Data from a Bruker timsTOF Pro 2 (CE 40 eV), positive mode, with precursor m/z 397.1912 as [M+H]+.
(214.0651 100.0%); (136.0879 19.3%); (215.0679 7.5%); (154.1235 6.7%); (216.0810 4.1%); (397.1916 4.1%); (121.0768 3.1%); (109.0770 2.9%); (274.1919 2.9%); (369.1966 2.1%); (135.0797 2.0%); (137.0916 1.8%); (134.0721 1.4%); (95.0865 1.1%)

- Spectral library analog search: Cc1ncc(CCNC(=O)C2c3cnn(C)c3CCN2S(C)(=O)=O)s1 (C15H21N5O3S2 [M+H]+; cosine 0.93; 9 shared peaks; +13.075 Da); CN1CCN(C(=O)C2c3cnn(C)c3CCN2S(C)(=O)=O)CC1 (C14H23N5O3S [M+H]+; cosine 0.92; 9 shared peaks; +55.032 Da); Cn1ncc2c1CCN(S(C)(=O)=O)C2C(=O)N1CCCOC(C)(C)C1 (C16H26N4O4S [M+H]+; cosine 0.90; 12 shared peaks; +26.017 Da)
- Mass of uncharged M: 396.1831
- What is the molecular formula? C18H28N4O4S
- What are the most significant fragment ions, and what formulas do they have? 154.1235 C9H16NO+, 136.0879 C7H10N3+, 121.0768 C7H9N2+
- 2D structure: Cn1ncc2c1CCN(S(C)(=O)=O)C2C(=O)N1CCOCC2(CCCC2)C1
